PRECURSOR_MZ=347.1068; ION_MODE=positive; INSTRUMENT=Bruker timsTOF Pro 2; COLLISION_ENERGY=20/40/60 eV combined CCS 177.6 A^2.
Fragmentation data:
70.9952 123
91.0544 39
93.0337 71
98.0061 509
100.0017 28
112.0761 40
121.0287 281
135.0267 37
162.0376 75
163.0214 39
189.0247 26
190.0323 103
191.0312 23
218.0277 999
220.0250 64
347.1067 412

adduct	[M+H]+
neutral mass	346.0987
precursor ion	C17H19N2O4S+
fragments	218.0277 C11H8NO2S+, 190.0323 C10H8NOS+, 162.0376 C9H8NS+, 121.0287 C7H5O2+, 98.0061 C4H4NS+
formula	C17H18N2O4S
rdbe	10
groups	carboxylic acid, amide, benzene ring, pyrrolidine, thiazole
smiles	CC1(C(=O)O)CCN(C(=O)c2cccc(OCc3cscn3)c2)C1
